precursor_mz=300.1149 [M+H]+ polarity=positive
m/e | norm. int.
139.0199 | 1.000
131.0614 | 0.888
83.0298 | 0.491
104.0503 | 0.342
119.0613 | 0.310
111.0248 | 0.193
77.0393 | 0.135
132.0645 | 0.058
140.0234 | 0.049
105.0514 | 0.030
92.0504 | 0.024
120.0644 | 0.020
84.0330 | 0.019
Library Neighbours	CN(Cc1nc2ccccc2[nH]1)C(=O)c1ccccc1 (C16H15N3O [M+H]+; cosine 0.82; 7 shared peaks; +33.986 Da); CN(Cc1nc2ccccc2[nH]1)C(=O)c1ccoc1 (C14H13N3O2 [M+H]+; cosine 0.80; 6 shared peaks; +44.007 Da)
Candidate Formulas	C9H14FN9S (-0.2 ppm), C10H22ClN3O3S (+2.0 ppm), C16H14FN3O2 (+2.1 ppm), C9H22N3O4PS (+2.5 ppm), C12H23Cl2NO3 (+7.1 ppm); 32 CHNOPSFCl formulas within 10 ppm
Formula	C16H14FN3O2
Name	N-[(1H-1,3-benzodiazol-2-yl)methyl]-2-fluoro-4-hydroxy-N-methylbenzamide
Smiles	CN(Cc1nc2ccccc2[nH]1)C(=O)c1ccc(O)cc1F
Instrument	Bruker timsTOF Pro 2
Collision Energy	60 eV
Ccs	170.5
